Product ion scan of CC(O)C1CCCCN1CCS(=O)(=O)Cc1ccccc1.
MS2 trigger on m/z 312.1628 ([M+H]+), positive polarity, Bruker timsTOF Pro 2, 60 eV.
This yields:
82.066 27 (C5H8N+) / 84.081 77 (C5H10N+) / 91.055 100 (C7H7+) / 96.081 30 (C6H10N+) / 98.097 6 (C6H12N+) / 110.097 44 (C7H12N+) / 124.113 29 (C8H14N+) / 142.123 5 (C8H16NO+)
CCS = 169.5
